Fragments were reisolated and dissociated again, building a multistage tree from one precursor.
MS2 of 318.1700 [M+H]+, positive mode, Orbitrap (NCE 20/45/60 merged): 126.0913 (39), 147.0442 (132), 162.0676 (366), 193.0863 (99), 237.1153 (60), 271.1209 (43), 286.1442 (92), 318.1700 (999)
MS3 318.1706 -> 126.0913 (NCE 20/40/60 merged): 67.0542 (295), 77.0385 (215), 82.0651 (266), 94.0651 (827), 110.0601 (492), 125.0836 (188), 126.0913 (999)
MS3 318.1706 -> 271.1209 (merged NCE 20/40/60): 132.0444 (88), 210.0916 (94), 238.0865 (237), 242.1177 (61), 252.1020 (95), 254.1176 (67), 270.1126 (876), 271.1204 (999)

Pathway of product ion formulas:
C18H24NO4+ -(C11H12O3)-> C7H12NO+
C18H24NO4+ -(C2H7O)-> C16H17NO3+
What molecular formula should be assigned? C18H23NO4
What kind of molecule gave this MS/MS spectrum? Benzoquinolines
In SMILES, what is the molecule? COc1cc2c(cc1OC)C1C(O)C(OC)C=C3CCN(C2)C31
Common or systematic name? Galanthine
Which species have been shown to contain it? Zephyranthes citrina, Zephyranthes carinata and others
